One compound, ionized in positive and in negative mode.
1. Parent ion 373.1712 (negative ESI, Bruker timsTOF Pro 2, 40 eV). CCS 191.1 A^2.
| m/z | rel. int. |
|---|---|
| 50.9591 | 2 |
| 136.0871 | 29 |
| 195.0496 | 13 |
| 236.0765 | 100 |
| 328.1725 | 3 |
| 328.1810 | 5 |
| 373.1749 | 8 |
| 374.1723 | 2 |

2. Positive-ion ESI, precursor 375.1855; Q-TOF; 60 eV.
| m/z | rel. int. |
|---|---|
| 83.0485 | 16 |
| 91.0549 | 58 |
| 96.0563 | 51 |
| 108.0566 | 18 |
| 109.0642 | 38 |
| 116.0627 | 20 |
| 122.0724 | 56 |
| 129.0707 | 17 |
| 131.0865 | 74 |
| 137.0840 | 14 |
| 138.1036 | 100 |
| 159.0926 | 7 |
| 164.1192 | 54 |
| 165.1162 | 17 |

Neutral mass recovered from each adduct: 374.1785 from 373.1712 as [M-H]-; 374.1782 from 375.1855 as [M+H]+.
What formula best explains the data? C19H26N4O2S
Propose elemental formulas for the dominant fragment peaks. from the [M-H]- precursor, 236.0765 C12H14NO2S-; 195.0496 C10H11O2S-; 136.0871 C7H10N3-
Best-matching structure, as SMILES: CC(NS(=O)(=O)c1ccc2c(c1)CCCC2)c1nnc2n1CCCCC2
